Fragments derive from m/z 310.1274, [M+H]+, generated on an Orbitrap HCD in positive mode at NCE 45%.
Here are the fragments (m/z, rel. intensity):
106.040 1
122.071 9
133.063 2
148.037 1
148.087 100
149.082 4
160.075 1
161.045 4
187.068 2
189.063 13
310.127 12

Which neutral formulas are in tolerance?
C14H14F3N5 (0.0 ppm), C9H20FN7S2 (-1.4 ppm), C13H21F2NO3S (-2.9 ppm), C19H19NOS (+4.5 ppm); 12 CHNOPSFCl formulas within 5 ppm
What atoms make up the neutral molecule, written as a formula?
C14H14F3N5
Annotated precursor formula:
C14H15F3N5+
Structure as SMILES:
c1cc(N2CCN(c3ncccn3)CC2)cc(C(F)(F)F)n1
